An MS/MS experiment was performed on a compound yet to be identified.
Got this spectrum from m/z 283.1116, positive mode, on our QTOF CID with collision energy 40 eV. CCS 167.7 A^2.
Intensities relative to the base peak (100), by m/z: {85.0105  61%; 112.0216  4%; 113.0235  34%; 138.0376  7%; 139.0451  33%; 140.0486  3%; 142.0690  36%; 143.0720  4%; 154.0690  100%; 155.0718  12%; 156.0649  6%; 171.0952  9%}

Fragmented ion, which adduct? [M+H]+
Formula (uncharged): C13H18N2O3S
Proposed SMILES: CC(C)c1nc(CCNC(=O)C2CC2C(=O)O)cs1
